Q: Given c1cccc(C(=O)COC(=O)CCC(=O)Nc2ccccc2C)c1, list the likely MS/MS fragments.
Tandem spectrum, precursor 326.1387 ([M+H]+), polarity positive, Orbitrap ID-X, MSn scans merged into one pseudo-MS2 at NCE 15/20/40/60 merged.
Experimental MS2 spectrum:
[55.0178, 0.14](C3H3O+)  [65.0385, 0.15]  [91.0541, 0.75](C7H7+)  [106.0650, 0.15](C7H8N+)  [108.0806, 0.09](C7H10N+)  [109.0646, 0.06](C7H9O+)  [119.0490, 0.08](C8H7O+)  [120.0806, 0.03](C8H10N+)  [130.0650, 0.05](C9H8N+)  [134.0599, 0.31](C8H8NO+)  [134.0962, 0.05](C9H12N+)  [144.0806, 0.04](C10H10N+)  [162.0912, 0.19](C10H12NO+)  [190.0861, 1.00](C11H12NO2+)  [219.0651, 0.03](C12H11O4+)
